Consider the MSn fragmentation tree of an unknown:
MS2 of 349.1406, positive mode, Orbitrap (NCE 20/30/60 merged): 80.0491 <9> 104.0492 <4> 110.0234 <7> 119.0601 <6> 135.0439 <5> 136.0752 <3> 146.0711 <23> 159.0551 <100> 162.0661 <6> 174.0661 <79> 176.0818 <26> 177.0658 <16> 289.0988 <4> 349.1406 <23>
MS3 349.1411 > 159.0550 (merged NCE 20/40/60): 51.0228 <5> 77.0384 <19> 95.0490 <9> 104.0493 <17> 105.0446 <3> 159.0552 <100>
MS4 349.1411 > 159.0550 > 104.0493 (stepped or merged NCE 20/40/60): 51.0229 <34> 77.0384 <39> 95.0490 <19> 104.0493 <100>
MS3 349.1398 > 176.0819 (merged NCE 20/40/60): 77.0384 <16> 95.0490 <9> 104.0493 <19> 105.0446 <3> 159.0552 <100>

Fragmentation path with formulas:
C18H17N6O2+ -(C9H10N4O)-> C9H7N2O+ -(C2HNO)-> C7H6N+
C18H17N6O2+ -(C9H7N3O)-> C9H10N3O+
1. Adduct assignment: [M+H]+
2. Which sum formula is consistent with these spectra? C18H16N6O2
3. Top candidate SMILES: O=c1c2c(nc3cc[nH]n13)CCN(C(=O)c1nn(C)c3ccccc13)C2
